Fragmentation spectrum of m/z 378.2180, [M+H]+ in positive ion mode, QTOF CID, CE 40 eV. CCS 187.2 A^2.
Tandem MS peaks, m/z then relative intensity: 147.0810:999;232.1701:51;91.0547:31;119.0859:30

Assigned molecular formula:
C23H27N3O2
Enter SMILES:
c1(CN(CCc2ccc3c(c2)CCO3)C(C)CC)nc2ccccc2c(=O)[nH]1
